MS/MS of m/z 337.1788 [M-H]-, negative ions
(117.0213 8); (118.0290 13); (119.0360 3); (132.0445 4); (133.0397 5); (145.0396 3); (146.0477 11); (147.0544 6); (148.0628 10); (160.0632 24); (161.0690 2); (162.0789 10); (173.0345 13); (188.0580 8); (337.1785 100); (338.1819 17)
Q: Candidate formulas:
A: C15H31O6P (+0.7 ppm), C10H24ClFN10 (+0.8 ppm), C18H22N6O (+1.7 ppm), C10H23F5N6O (+2.1 ppm), C15H32ClN2O2P (-8.6 ppm); 36 CHNOPSFCl formulas within 10 ppm
Q: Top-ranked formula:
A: C18H22N6O
Q: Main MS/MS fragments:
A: 173.0345 C7H3N5O-; 162.0789 C7H8N5-; 160.0632 C7H6N5-; 148.0628 C6H6N5-; 146.0477 C6H4N5-
Q: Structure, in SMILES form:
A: CCC(CNC(=O)CN(C)c1ncnc2nc[nH]c12)c1ccccc1
Q: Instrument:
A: Bruker timsTOF Pro 2
Q: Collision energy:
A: stepped 20/40/60 eV
Q: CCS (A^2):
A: 176.7
